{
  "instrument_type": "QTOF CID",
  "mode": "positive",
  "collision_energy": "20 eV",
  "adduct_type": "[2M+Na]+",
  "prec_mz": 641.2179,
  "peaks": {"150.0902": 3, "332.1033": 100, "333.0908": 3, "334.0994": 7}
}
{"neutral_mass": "309.1147", "formula": "C14H19N3O3S", "groups": "alcohol, urea, thiazole", "smiles": "O=C(Nc1nc2c(s1)COCC2)NC1CC(CO)C2CC12"}
